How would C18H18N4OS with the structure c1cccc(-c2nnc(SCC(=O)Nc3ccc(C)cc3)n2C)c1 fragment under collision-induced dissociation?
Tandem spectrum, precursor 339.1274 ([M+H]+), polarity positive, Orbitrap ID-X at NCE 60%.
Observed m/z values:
- SMALL (up to 5%): 105.070
- MEDIUM (5 to 30%): 190.043, 95.049, 160.087, 93.070, 146.060, 91.054, 159.055, 131.073, 119.060, 133.076, 204.059, 77.039
- LARGE (over 30%): 104.049, 105.033, 118.065, 103.054, 131.060, 192.059, 120.081
